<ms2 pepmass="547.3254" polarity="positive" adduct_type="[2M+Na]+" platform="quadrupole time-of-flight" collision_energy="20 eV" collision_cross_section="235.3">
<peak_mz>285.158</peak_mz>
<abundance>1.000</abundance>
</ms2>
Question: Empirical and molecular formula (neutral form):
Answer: C15H22N2O2
Question: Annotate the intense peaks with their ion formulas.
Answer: 285.158 C15H22N2NaO2+
